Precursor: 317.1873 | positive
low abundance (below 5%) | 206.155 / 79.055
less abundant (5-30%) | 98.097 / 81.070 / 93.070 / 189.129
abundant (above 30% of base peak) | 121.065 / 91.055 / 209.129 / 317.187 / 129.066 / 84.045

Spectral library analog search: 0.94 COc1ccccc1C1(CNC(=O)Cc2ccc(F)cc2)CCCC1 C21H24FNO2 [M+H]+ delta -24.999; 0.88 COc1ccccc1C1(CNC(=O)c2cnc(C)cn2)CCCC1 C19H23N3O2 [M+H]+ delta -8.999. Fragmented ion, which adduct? [M+H]+. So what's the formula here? C18H24N2O3. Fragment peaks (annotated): 209.129 C11H17N2O2+; 129.066 C5H9N2O2+; 121.065 C8H9O+; 91.055 C7H7+; 84.045 C4H6NO+. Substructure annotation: amide, lactam, methoxy, benzene ring. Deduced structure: COc1ccccc1C1(CNC(=O)C2CCC(=O)N2)CCCC1. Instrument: Bruker timsTOF Pro 2. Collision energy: 20/40/60 eV combined.
